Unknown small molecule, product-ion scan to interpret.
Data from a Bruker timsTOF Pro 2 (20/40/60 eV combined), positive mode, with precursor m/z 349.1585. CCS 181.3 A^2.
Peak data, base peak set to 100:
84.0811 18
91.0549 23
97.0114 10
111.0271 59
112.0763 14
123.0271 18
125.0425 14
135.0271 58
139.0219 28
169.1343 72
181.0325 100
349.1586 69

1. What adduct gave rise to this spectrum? [M+H]+
2. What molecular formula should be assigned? C18H24N2O3S
3. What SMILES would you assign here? c12ccsc1C(CC(=O)N1CCCC(C(=O)NC3CC3)C1)OCC2
